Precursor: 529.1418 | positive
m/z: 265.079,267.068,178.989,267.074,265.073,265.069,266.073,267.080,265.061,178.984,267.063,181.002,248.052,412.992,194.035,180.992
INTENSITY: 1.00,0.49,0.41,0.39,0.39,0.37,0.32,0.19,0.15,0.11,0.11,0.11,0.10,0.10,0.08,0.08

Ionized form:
[2M+H]+
Formula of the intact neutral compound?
C13H13ClN2O2
Write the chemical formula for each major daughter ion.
265.073 C13H14ClN2O2+
Structure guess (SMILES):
NC1CCN(C(=O)c2cc3cccc(Cl)c3o2)C1
Which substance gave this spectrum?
1-(7-chloro-1-benzofuran-2-carbonyl)pyrrolidin-3-amine
Instrument:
Bruker timsTOF Pro 2
CE:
stepped 20/40/60 eV
Collision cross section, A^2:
207.5
